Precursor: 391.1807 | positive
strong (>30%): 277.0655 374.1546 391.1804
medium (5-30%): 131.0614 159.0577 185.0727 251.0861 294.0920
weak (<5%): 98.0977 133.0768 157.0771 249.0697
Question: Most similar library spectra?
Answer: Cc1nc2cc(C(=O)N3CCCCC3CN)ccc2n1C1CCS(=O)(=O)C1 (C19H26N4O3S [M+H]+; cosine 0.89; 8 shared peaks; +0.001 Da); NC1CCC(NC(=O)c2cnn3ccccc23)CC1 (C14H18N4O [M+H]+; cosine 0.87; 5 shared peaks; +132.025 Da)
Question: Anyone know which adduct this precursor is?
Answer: [M+H]+
Question: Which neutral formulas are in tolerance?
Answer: C19H26N4O3S (+2.2 ppm), C24H23FN2O2 (-2.4 ppm), C15H26N4O8 (-4.2 ppm); 104 CHNOPSFCl formulas within 10 ppm
Question: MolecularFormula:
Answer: C19H26N4O3S
Question: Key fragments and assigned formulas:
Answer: 374.1546 C19H24N3O3S+, 294.0920 C13H16N3O3S+, 277.0655 C13H13N2O3S+, 251.0861 C12H15N2O2S+, 131.0614 C8H7N2+
Question: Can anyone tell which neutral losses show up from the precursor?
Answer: H3N (ammonia) to 374.1546
Question: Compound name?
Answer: N-[(1R,2R)-2-aminocyclohexyl]-1-(1,1-dioxo-1lambda6-thiolan-3-yl)-2-methyl-1H-1,3-benzodiazole-5-carboxamide
Question: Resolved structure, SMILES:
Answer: Cc1nc2cc(C(=O)NC3CCCCC3N)ccc2n1C1CCS(=O)(=O)C1
Question: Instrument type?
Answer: Bruker timsTOF Pro 2
Question: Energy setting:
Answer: stepped 20/40/60 eV
Question: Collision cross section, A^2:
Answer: 205.6
